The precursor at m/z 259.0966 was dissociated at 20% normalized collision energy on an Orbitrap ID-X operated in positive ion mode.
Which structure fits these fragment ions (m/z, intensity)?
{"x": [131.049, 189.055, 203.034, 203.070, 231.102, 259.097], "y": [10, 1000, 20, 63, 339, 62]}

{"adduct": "[M+H]+", "neutral_mass": "258.0892", "precursor_ion": "C15H15O4+", "neutral_losses": "CO (carbon monoxide) to 231.102", "formula": "C15H14O4", "name": "Murralongin", "smiles": "COc1ccc2ccc(=O)oc2c1C(C=O)=C(C)C", "reported_from": "Murraya paniculata, Murraya gleniei and 5 more"}
